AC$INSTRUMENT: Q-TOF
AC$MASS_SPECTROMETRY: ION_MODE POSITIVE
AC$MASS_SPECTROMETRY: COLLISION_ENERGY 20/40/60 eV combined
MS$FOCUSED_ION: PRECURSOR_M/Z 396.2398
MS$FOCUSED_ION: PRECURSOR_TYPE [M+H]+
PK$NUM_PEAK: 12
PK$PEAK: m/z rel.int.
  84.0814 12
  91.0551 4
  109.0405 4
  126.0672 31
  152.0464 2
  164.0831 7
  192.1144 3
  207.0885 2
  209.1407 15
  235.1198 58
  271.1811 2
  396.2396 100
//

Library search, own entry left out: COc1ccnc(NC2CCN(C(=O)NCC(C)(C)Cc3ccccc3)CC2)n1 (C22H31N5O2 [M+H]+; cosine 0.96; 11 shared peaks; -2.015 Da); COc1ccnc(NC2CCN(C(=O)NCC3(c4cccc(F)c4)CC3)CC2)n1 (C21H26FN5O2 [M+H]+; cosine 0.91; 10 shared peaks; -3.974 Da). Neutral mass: 395.2321. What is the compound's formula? C22H29N5O2. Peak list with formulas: 235.1198 C11H15N4O2+; 209.1407 C10H17N4O+; 164.0831 C8H10N3O+; 126.0672 C5H8N3O+; 84.0814 C5H10N+. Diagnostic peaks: 84.0814 = tetrahydropyridinium (piperidine type). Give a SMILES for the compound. COc1ccnc(NC2CCN(C(=O)NCC3(c4ccccc4)CCC3)CC2)n1. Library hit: 4-[(4-methoxypyrimidin-2-yl)amino]-N-[(1-phenylcyclobutyl)methyl]piperidine-1-carboxamide.
